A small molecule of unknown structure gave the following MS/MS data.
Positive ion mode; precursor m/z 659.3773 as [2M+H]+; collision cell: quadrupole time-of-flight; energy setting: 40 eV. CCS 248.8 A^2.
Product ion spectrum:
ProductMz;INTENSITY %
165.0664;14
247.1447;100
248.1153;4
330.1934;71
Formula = C17H23N5O2
Groups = amide; pyridine
Smiles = Cc1nncn1CCNC(=O)c1ccnc(OC2CCCCC2)c1
